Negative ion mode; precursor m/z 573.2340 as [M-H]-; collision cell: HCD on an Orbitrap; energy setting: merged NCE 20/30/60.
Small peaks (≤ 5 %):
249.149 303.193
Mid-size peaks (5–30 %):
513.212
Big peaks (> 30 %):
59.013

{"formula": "C30H38O11", "precursor_ion": "C30H37O11-", "neutral_losses": "C2H4O2 (acetic acid) to 513.212", "np_class": "Terpenoids / Triterpenoids", "name": "Isochuanliansu", "smiles": "CC(=O)OC1CC(O)C23COC(O)C1(C)C2CC(O)C1(C)C2C(=O)CC(c4ccoc4)C2(C)C(OC(C)=O)C(=O)C13"}
